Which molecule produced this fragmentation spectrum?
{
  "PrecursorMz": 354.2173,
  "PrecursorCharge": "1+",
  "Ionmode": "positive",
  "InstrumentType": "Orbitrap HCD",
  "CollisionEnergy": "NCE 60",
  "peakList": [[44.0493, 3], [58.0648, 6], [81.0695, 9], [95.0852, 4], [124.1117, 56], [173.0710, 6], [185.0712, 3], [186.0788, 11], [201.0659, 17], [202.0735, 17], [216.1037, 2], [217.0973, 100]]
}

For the [M+H]+ case the neutral comes to 354.2173 - 1.0073 = 353.2100 Da.
Against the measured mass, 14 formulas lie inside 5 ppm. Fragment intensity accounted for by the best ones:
C21H27N3O2 -0.9 ppm, 99%
C18H31ClF3N +0.9 ppm, 91%
C13H29ClFN7O -1.7 ppm, 85%
Only C21H27N3O2 explains m/z 186.0788, assigning it to C11H10N2O+; C18H31ClF3N does not.
The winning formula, C21H27N3O2, shows a -0.9 ppm deviation and RDBE 10.
Assigned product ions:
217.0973 C12H13N2O2+, loss of C9H15N
202.0735 C11H10N2O2+, loss of C10H18N
201.0659 C11H9N2O2+, loss of C10H19N
186.0788 C11H10N2O+, loss of C10H18NO
173.0710 C10H9N2O+, loss of C11H19NO
124.1117 C8H14N+, loss of C13H14N2O2
95.0852 C7H11+, loss of C14H17N3O2
81.0695 C6H9+, loss of C15H19N3O2
58.0648 C3H8N+, loss of C18H20N2O2
Taken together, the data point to COc1cc2nccc(N3CC(N4CC5CCCC5C4)C3)c2cc1OC (C21H27N3O2).
